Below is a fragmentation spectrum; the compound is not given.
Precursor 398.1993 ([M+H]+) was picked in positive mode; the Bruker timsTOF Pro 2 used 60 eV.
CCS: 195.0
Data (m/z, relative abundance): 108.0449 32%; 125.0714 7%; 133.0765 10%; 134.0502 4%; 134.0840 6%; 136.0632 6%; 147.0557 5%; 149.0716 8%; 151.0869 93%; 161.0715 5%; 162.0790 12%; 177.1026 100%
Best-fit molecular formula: C21H24FN5O2
What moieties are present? methoxy, tertiary amine, aniline nitrogen, benzene ring, pyridine, piperazine, aryl fluoride
Structure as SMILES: COc1ccnc(N2CCN(C(C)c3nc(-c4ccc(F)c(C)c4)no3)CC2)c1
